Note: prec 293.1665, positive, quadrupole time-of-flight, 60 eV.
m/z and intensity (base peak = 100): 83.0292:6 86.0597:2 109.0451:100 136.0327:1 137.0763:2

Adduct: [M+H]+
Candidate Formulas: C16H21FN2O2 (+1.8 ppm), C16H24N2OS (-5.9 ppm), C11H24N4O3S (+7.9 ppm), C13H25FN2O2S (-9.8 ppm); 14 CHNOPSFCl formulas within 10 ppm
Formula: C16H21FN2O2
Fragments: 109.0451 C7H6F+
Smiles: c1cc(C(CC)C(=O)N2CCCNC(=O)C2C)ccc1F
